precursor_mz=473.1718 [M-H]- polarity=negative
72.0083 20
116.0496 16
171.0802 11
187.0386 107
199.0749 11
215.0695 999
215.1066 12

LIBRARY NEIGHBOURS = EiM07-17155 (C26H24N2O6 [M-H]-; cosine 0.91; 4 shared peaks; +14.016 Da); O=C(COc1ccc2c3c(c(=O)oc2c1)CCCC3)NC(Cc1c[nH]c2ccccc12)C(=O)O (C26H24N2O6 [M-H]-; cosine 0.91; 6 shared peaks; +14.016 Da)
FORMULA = C27H26N2O6
GROUPS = carboxylic acid, amide, benzene ring, indole
SMILES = CC(Oc1ccc2c3c(c(=O)oc2c1)CCCC3)C(=O)NC(Cc1c[nH]c2ccccc12)C(=O)O
INSTRUMENT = Orbitrap ID-X
COLLISION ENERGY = NCE 60%
